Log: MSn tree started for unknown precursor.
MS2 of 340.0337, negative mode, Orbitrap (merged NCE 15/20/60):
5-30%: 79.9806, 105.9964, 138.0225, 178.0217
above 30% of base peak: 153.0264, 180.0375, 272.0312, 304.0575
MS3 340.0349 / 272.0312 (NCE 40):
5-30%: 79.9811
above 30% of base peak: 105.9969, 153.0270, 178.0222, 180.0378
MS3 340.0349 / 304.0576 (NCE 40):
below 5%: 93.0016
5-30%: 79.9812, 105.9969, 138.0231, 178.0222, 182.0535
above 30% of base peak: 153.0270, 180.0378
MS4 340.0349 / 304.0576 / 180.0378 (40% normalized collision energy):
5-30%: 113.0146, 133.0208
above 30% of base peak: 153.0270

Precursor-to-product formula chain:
C11H13ClF2N3O3S-, minus CH5ClO gives C10H8F2N3O2S-
C11H13ClF2N3O3S-, minus ClH gives C11H12F2N3O3S-, minus C3H8O3S gives C8H4F2N3-
1. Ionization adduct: [M+Cl]-
2. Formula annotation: C11H13F2N3O3S
3. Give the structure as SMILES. COCCS(=O)(=O)NCc1nc2c(F)c(F)ccc2[nH]1
